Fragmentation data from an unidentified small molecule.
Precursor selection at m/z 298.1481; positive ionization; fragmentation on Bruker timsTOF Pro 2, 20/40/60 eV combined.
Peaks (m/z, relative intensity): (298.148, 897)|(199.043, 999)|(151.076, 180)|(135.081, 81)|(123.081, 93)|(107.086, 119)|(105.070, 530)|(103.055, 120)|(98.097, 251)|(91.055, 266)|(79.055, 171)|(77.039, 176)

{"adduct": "[M+H]+", "diagnostic_ions": "77.039 = phenyl", "formula": "C15H23NO3S", "groups": "methoxy, sulfonamide, benzene ring", "smiles": "Cc1cc(OC)c(S(=O)(=O)N2CCCCCC2)cc1C"}
